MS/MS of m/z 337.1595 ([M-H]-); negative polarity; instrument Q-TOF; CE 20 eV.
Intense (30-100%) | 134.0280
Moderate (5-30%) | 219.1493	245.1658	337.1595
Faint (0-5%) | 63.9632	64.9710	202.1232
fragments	245.1658 C15H21N2O-; 219.1493 C13H19N2O-; 134.0280 C4H8NO2S-
formula	C17H26N2O3S
rdbe	6
smiles	CC(NC(=O)N1CCS(=O)(=O)CC1)c1ccc(C(C)(C)C)cc1
